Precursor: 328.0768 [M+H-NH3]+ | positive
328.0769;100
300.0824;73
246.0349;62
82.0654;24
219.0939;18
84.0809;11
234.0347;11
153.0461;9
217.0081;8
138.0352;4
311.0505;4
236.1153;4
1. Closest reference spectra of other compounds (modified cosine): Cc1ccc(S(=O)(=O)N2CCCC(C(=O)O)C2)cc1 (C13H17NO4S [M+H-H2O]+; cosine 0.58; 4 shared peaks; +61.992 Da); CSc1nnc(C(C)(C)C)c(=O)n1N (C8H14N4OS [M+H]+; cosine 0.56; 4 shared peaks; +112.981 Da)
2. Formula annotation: C13H17FN4O4S
3. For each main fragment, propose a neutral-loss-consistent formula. 300.0824 C12H15FN3O3S+, 219.0939 C12H12FN2O+, 153.0461 C7H6FN2O+, 84.0809 C5H10N+, 82.0654 C5H8N+
4. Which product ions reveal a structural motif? 84.0809 = tetrahydropyridinium (piperidine type)
5. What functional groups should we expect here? amide; sulfonamide; benzene ring; piperidine; aryl fluoride
6. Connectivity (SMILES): C1CC(C(=O)Nc2ccc(F)c(C(N)=O)c2)CCN1S(N)(=O)=O
7. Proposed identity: N-(3-carbamoyl-4-fluorophenyl)-1-sulfamoylpiperidine-4-carboxamide
8. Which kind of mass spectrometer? Bruker timsTOF Pro 2
9. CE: 20 eV
10. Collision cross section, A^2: 170.1
